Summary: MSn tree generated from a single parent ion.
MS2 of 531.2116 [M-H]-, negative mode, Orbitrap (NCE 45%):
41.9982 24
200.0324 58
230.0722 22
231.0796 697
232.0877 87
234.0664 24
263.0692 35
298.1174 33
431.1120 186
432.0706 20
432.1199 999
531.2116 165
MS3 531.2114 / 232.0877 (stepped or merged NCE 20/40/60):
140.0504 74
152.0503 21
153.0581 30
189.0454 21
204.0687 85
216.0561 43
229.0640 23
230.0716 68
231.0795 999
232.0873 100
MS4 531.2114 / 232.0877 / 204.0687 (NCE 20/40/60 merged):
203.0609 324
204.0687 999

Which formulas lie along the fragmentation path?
C29H26F3N6O-, minus C14H16F3N3O gives C15H10N3-, minus CH2N gives C14H8N2-
Formula	C29H27F3N6O
Smiles	Cc1ccc(C(=O)Nc2ccc(CN3CCN(C)CC3)c(C(F)(F)F)c2)cc1C#Cc1cnc2cccnn12
Name	Ponatinib
